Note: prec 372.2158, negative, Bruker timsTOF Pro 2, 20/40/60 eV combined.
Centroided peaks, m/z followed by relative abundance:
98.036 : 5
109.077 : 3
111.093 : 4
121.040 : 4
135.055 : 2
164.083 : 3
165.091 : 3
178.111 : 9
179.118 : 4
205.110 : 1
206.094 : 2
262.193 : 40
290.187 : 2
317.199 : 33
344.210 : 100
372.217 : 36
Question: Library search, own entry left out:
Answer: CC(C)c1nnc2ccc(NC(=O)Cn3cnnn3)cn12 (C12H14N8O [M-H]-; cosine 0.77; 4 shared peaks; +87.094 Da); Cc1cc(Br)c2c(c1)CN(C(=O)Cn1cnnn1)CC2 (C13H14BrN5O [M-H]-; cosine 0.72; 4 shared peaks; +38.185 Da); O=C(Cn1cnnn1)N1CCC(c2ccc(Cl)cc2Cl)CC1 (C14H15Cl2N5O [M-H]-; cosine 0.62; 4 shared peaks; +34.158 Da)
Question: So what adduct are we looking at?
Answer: [M-H]-
Question: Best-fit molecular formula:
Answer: C18H27N7O2
Question: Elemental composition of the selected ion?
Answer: C18H26N7O2-
Question: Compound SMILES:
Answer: O=C(Cn1cnnn1)N1CCCC(Cc2nc(C3CCCCCC3)no2)C1
